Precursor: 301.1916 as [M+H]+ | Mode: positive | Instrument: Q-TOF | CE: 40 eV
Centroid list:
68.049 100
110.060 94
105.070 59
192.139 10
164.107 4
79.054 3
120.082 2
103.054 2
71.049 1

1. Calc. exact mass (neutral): 300.1838
2. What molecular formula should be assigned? C18H24N2O2
3. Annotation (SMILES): Cc1noc(C)c1CN(CCc1ccccc1)C1CCOC1
